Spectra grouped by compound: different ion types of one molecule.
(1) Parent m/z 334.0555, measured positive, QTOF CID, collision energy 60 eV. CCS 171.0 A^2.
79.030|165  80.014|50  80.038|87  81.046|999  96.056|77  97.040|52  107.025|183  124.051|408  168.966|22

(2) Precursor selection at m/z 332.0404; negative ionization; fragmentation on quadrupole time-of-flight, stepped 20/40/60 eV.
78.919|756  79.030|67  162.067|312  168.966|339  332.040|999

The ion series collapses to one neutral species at 333.0482 from 334.0555 as [M+H]+, 333.0477 from 332.0404 as [M-H]-.
What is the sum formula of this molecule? C15H16BrN3O
Peak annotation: from the [M+H]+ precursor, 124.051 C5H6N3O+, 107.025 C5H3N2O+, 81.046 C4H5N2+, 80.038 C4H4N2+, 79.030 C4H3N2+
Proposed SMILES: c1nnccc1C(=O)NC(C)(C)Cc1ccc(Br)cc1
